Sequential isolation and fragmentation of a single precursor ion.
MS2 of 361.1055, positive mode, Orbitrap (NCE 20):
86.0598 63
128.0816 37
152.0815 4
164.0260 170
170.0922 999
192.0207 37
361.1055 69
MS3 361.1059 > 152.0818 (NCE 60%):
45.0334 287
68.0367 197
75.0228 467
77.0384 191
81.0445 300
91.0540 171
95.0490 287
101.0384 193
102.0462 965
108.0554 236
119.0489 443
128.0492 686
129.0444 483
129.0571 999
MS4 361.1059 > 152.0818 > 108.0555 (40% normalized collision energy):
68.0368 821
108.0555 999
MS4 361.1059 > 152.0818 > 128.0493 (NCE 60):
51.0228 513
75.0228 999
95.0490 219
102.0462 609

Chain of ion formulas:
C17H18ClN4O3+ -(C10H8ClNO2)-> C7H10N3O+ -(C2H4O)-> C5H6N3+
Question: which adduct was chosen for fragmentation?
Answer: [M+H]+
Question: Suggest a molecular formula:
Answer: C17H17ClN4O3
Question: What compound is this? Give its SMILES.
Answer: c1(C2CN(C(=O)Cc3c[nH]c4ccc(Cl)cc34)CCO2)noc(C)n1
